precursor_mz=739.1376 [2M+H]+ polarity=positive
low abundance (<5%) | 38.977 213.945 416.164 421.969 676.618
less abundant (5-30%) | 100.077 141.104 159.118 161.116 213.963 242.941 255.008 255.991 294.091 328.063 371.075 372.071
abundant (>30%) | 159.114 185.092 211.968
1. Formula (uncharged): C16H17Cl2N3O3
2. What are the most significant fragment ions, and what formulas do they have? 211.968 C9H4Cl2NO+, 185.092 C8H13N2O3+, 159.114 C7H15N2O2+, 100.077 C5H10NO+
3. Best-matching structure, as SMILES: CC(=O)NCC1CN(C(=O)c2[nH]c3ccc(Cl)cc3c2Cl)CCO1
4. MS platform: Bruker timsTOF Pro 2
5. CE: 60 eV
6. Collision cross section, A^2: 245.8
